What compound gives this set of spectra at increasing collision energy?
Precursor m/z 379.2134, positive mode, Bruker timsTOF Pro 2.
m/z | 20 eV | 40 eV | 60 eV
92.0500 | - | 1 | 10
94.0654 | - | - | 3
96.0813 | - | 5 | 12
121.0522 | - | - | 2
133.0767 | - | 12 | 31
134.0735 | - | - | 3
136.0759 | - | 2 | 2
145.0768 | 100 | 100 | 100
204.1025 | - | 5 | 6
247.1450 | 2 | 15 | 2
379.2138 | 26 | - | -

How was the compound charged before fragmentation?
[M+H]+
Identify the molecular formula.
C22H26N4O2
SMILES:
COc1ccccc1NC(=O)C1CCN(Cc2cnc3ccc(C)cn23)CC1
